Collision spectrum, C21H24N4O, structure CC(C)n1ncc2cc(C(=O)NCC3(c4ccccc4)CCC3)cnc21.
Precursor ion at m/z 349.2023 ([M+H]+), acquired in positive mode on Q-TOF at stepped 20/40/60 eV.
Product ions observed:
intense (above 30% of base peak): 349.2043
moderate (5-30%): 307.1565, 279.1250, 188.0820, 148.0511, 146.0367, 136.0512, 119.0482, 118.0410, 91.0548
faint (below 5%): 321.1720, 163.0622
